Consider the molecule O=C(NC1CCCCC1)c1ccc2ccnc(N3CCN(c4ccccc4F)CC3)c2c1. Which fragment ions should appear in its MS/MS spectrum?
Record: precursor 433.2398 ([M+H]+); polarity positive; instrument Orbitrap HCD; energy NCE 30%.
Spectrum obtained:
147.0912 9
296.1754 72
395.2405 5
433.2392 100
